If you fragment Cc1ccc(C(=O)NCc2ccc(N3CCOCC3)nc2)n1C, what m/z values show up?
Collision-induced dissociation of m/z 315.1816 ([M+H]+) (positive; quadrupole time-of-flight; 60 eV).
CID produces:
```text
176.0831 = 57
134.0848 = 48
133.0767 = 37
132.0693 = 29
122.0609 = 100
106.0657 = 42
94.0657 = 23
```
